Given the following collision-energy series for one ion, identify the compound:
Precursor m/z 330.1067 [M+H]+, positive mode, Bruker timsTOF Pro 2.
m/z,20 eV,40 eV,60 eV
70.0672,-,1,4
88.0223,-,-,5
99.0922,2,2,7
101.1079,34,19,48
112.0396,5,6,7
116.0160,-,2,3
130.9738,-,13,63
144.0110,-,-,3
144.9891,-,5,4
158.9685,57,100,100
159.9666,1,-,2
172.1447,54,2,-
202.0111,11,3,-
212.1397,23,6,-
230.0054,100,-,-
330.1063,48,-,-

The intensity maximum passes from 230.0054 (C7H8N3O2S2+) at low energy to 158.9685 (C4H3N2OS2+) at high energy.
Formula	C12H19N5O2S2
Name	N-methyl-N-[2-(4-methylpiperazin-1-yl)-2-oxoethyl]-2-(1,3,4-thiadiazol-2-ylsulfanyl)acetamide
Smiles	CN1CCN(C(=O)CN(C)C(=O)CSc2nncs2)CC1
